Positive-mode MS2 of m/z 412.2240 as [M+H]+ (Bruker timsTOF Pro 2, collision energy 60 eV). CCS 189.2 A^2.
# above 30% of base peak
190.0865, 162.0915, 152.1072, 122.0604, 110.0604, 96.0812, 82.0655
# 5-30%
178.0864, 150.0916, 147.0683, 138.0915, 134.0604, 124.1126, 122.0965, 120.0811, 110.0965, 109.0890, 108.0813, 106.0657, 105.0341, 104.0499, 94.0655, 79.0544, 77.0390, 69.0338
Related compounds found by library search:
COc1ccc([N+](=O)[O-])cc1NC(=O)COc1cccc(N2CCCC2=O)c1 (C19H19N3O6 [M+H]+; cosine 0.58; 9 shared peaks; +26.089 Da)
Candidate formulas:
C23H29N3O4 (+2.2 ppm), C21H31F2N3OS (+2.8 ppm), C13H27F2N9O4 (+3.2 ppm), C17H34ClN3O6 (+7.6 ppm); 79 CHNOPSFCl formulas within 10 ppm
Determine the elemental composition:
C23H29N3O4
Detected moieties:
amide; lactam; benzene ring; piperidine
Tentative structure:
O=C(COc1cccc(N2CCCC2=O)c1)N1CCC2C(CCC(=O)N2C2CC2)C1
